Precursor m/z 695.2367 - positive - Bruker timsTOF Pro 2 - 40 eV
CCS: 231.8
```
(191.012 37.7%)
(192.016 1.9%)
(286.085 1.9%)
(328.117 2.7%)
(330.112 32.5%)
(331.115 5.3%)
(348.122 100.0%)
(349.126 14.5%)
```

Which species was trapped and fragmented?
[2M+H]+
If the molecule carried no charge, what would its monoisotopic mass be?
347.1145
Give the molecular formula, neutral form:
C16H17F4NO3
Which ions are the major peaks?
191.012 C8H3F4O+
Annotation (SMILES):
O=C(O)CC1CCCN(C(=O)c2ccc(F)cc2C(F)(F)F)CC1
